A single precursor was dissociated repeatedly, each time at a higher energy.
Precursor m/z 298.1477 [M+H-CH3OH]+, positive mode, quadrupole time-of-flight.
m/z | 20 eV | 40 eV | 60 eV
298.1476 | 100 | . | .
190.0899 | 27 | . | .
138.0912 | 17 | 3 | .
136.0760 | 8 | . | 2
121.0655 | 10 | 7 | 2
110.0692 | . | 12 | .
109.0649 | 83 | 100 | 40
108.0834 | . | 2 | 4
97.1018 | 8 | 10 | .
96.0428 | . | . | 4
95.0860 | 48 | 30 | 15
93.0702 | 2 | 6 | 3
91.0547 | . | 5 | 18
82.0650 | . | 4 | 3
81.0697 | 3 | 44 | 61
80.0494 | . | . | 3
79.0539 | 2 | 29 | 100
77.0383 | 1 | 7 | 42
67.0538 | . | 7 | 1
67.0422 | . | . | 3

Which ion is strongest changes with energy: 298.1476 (C15H24NO3S+) at the low end, 79.0539 (C6H7+) at the high end.
fragments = 190.0899 C8H16NO2S+, 138.0912 C8H12NO+, 109.0649 C7H9O+, 95.0860 C7H11+, 91.0547 C7H7+, 81.0697 C6H9+, 79.0539 C6H7+, 77.0383 C6H5+
formula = C16H27NO4S
smiles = COC(=O)C1CC12CCN(S(=O)(=O)CCC1CCCC1)CC2
